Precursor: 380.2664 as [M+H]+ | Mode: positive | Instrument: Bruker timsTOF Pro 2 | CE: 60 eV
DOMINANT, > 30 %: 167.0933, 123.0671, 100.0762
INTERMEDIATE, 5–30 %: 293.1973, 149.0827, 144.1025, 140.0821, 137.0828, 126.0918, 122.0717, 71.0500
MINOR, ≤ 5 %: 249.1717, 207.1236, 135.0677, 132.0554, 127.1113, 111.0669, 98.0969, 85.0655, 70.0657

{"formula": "C19H33N5O3", "smiles": "CC(C)C1OCCCC1Nc1cc(NCC(O)CN2CCOCC2)ncn1"}
